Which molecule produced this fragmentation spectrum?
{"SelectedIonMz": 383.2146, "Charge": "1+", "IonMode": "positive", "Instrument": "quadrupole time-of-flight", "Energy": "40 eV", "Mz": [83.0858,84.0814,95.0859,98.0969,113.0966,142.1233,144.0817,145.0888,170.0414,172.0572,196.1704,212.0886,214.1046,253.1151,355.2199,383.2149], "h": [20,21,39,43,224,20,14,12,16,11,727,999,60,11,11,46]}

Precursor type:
[M+H]+
Exact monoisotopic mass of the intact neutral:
382.2068
Assign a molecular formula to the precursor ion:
C20H29F2N2O3+
For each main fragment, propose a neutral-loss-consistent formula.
214.1046 C11H14F2NO+; 212.0886 C11H12F2NO+; 196.1704 C12H22NO+; 113.0966 C7H13O+; 98.0969 C6H12N+; 95.0859 C7H11+
What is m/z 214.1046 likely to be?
C11H14F2NO+
Which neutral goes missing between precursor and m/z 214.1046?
C9H15NO2
Informative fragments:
84.0814 = tetrahydropyridinium (piperidine type)
Which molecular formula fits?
C20H28F2N2O3
What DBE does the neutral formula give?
7
Functional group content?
lactam, tertiary amine, benzene ring
Output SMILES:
CN(CCC1CCOCC1)C1CCCN(c2ccc(OC(F)F)cc2)C1=O
